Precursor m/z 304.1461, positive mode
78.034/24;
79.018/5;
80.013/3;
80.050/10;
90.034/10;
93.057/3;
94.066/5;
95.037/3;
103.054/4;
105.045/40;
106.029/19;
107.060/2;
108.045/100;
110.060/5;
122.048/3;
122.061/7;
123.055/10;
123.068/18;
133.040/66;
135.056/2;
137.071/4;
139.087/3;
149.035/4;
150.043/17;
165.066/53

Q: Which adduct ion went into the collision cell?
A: [M+H]+
Q: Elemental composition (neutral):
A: C16H18FN3O2
Q: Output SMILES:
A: c1(F)cccc(CCNC(=O)NCc2ccc(OC)nc2)c1
Q: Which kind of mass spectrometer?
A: Bruker timsTOF Pro 2
Q: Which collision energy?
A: 60 eV
Q: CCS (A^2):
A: 163.1
